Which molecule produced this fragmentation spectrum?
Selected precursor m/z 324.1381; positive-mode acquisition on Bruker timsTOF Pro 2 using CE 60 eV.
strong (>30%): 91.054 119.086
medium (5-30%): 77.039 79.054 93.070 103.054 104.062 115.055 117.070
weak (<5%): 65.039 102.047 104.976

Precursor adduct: [M+H]+
What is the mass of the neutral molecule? 323.1304
m/z 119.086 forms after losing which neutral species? C6H11N3O3S
Hallmark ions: 77.039 = phenyl
Candidate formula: C15H21N3O3S
Double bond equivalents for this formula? 7
Functional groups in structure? sulfonamide; benzene ring
Structure, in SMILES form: CCc1noc(CN(C)S(=O)(=O)c2c(C)cc(C)cc2C)n1
